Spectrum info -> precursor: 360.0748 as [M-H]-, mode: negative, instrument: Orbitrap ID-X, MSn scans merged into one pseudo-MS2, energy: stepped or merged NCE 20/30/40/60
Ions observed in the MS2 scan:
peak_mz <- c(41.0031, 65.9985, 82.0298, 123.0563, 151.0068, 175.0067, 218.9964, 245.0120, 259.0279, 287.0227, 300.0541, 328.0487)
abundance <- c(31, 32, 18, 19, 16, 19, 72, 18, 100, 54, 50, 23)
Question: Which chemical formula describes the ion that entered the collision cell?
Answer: C17H15ClN3O4-
Question: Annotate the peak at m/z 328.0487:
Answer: C16H11ClN3O3-
Question: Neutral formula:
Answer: C17H16ClN3O4
Question: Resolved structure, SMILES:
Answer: COC(=O)c1c(NCc2c(C)noc2C)c2cccc(Cl)c2[nH]c1=O
